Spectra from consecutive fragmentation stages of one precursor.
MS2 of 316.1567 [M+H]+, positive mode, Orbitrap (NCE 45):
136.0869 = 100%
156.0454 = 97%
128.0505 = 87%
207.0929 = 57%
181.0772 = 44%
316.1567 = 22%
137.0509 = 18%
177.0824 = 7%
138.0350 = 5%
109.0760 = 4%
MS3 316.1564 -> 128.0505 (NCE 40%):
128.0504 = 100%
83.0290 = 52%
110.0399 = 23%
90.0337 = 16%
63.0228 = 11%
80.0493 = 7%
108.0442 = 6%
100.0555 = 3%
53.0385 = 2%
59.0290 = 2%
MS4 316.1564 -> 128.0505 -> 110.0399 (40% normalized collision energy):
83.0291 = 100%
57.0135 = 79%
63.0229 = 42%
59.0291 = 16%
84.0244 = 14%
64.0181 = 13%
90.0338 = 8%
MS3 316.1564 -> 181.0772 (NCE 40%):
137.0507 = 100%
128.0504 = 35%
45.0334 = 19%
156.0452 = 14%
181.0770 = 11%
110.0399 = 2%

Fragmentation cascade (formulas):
C16H19FN5O+ -(C7H9N3)-> C9H10FN2O+
Q: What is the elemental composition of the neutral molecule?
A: C16H18FN5O
Q: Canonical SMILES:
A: Cc1cnc(C(=O)N2CCN(c3ncncc3C)CC2)c(F)c1
